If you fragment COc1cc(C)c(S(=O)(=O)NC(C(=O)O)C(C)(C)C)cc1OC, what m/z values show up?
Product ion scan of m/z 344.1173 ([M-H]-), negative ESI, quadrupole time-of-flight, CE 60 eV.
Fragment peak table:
> 30 % at m/z 121.0299, 136.0403, 136.0532.
5–30 % at m/z 93.0349, 151.0774.
≤ 5 % at m/z 79.9806, 108.0451, 137.0244, 151.0401, 151.0644, 200.0022, 215.0257.
Collision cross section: 176.7
